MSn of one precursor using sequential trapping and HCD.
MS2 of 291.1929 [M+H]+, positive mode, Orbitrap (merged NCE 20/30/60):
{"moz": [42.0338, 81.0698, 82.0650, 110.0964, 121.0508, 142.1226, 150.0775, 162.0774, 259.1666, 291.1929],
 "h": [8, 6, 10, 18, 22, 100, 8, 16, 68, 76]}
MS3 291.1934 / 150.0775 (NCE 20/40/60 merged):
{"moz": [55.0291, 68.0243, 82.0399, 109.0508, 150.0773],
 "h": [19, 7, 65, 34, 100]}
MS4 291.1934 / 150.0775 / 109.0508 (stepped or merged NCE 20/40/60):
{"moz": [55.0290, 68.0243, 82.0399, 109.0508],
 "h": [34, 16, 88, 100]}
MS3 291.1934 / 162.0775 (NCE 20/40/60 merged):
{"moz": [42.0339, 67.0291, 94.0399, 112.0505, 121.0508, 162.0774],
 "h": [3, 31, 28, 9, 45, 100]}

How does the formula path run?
C14H23N6O+, minus C8H15NO gives C6H8N5+, minus C2H3N gives C4H5N4+
C14H23N6O+, minus C7H15NO gives C7H8N5+
Formula	C14H22N6O
Smiles	COCC1(CNc2nccn3c(C)nnc23)CCNCC1
